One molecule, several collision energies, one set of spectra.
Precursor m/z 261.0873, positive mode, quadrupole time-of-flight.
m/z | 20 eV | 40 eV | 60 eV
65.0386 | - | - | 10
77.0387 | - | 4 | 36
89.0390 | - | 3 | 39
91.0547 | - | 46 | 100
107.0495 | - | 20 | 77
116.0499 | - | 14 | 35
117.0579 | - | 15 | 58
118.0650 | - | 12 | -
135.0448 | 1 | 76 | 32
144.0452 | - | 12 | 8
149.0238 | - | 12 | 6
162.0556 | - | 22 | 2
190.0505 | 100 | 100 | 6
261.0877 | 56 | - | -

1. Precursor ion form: [M+H]+
2. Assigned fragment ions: 190.0505 C10H8NO3+, 162.0556 C9H8NO2+, 144.0452 C9H6NO+, 118.0650 C8H8N+, 117.0579 C8H7N+, 116.0499 C8H6N+, 107.0495 C7H7O+, 89.0390 C7H5+
3. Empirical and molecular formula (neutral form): C13H12N2O4
4. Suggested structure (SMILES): CC(OC(=O)c1ccc(-c2cnco2)cc1)C(N)=O
